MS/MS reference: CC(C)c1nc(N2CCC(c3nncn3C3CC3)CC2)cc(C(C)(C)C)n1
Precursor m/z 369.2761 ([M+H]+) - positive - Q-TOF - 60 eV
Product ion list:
136.088 (16), 176.120 (21), 190.135 (10), 191.144 (15), 204.150 (17), 206.167 (14), 218.166 (16), 271.192 (13), 339.230 (25), 353.245 (100), 369.278 (13)
